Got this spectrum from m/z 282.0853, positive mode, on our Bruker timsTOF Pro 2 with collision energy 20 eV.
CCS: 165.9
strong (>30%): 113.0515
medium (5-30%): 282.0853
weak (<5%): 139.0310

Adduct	[M+H]+
Neutral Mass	281.0776
Formula	C13H10F3N3O
Groups	urea, benzene ring, pyridine, aryl fluoride
Smiles	O=C(NCc1cc(F)ccc1F)Nc1ccncc1F
